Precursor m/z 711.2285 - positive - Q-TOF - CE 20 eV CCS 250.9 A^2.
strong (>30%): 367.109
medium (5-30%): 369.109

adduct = [2M+Na]+
formula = C18H20N2O3S
